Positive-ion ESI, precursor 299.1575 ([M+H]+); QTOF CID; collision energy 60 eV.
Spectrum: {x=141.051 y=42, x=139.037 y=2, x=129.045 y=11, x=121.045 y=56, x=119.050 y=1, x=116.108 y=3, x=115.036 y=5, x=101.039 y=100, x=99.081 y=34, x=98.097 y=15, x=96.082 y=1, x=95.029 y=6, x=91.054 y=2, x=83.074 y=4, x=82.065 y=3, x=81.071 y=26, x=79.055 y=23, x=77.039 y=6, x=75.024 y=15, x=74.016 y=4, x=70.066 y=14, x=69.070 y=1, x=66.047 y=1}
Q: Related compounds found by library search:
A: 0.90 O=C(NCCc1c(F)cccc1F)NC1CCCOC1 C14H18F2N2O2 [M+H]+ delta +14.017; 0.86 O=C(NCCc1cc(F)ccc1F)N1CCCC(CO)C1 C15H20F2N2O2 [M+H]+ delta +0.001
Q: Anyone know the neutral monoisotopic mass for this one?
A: 298.1493
Q: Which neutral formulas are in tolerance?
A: C17H24ClFO (+0.8 ppm), C15H20F2N2O2 (+3.2 ppm), C12H27ClN2O2S (+6.9 ppm); 26 CHNOPSFCl formulas within 10 ppm
Q: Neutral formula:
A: C15H20F2N2O2
Q: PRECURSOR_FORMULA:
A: C15H21F2N2O2+
Q: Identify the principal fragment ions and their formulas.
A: 141.051 C8H7F2+, 121.045 C8H6F+, 101.039 C8H5+
Q: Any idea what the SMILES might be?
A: c1(CCNC(=O)NC(C)C2CCCO2)ccc(F)cc1F
